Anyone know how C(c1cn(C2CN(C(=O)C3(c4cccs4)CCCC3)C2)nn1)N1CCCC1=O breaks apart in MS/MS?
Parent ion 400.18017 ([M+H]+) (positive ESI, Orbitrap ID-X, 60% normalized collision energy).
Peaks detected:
s, >30% at m/z 151.05756 [C9H11S+]; 97.01043 [C5H5S+].
m, 5-30% at m/z 67.05392 [C5H7+].
w, <5% at m/z 80.04916 [C5H6N+].
